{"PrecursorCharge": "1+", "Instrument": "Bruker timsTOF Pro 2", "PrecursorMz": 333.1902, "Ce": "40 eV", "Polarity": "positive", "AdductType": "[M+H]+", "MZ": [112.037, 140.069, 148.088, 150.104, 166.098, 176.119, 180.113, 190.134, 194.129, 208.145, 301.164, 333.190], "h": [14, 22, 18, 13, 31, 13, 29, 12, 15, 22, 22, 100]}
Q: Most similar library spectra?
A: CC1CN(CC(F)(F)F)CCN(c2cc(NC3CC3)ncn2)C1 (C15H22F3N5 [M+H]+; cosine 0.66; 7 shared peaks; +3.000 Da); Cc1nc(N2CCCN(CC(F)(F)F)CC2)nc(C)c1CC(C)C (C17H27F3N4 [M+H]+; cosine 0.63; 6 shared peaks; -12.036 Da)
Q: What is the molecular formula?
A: C15H23F3N4O
Q: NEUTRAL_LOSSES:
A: CH4O (methanol) to 301.164
Q: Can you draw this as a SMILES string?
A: N1(CC(F)(F)F)CCN(c2cc(C)nc(COC)n2)CC(C)C1
